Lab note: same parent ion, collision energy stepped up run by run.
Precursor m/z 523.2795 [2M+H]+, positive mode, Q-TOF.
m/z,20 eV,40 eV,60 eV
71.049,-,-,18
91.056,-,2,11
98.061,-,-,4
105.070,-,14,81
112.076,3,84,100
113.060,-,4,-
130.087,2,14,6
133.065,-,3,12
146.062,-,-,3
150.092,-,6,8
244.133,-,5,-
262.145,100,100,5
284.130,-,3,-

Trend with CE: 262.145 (C15H20NO3+) dominant early, 112.076 (C6H10NO+) dominant late.
Annotated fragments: 262.145 C15H20NO3+; 133.065 C9H9O+; 130.087 C6H12NO2+; 112.076 C6H10NO+; 105.070 C8H9+; 91.056 C7H7+; 71.049 C4H7O+. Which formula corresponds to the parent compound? C15H19NO3. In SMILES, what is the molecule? O=C(O)CC1CC(NC(=O)CCc2ccccc2)C1.
